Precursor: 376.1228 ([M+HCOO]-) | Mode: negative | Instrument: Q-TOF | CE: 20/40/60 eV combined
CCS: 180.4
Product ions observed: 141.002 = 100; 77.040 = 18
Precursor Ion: C19H22NO5S-
Formula: C18H21NO3S
Smiles: CC(C)CNC(=O)c1ccccc1CS(=O)(=O)c1ccccc1
